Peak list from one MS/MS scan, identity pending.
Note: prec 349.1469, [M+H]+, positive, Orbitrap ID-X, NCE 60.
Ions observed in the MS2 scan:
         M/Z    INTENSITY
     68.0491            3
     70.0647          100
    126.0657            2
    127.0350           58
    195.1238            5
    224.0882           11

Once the [M+H]+ adduct is accounted for, M = 349.1469 - 1.0073 = 348.1396 Da.
39 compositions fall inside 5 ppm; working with C17H18F2N4O2 (-0.5 ppm; RDBE 10).
Fragment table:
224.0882 C12H12F2NO+, loss of C5H7N3O
195.1238 C9H15N4O+, loss of C8H4F2O
127.0350 C7H5F2+, loss of C10H14N4O2
70.0647 C4H8N+, loss of C13H11F2N3O2; pyrrolinium (proline/pyrrolidine immonium)
68.0491 C4H6N+, loss of C13H13F2N3O2
Annotation: CC(=O)Nc1cnn(C2CCN(C(=O)Cc3ccc(F)cc3F)C2)c1, C17H18F2N4O2
